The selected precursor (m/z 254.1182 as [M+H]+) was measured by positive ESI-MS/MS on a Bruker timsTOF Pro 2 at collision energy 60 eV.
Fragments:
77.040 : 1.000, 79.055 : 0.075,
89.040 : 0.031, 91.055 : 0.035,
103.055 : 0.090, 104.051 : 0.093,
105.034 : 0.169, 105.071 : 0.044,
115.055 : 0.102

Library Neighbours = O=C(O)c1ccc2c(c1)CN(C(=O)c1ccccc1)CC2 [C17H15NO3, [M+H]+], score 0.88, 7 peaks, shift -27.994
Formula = C16H15NO2
Rdbe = 10
Groups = amide; benzene ring
Smiles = O=C(NC1(c2ccccc2)COC1)c1ccccc1
Name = N-(3-phenyloxetan-3-yl)benzamide
